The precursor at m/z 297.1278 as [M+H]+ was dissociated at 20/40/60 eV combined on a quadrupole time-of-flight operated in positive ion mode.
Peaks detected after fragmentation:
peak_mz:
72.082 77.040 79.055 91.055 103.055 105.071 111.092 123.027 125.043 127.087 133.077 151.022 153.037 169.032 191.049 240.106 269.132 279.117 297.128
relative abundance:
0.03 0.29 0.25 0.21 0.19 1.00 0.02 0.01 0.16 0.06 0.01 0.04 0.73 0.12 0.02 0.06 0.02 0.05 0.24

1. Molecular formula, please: C14H20N2O3S
2. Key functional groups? lactam; sulfonamide; benzene ring
3. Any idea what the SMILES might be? Cc1ccc(C)c(S(=O)(=O)NC2C(=O)NCC2(C)C)c1
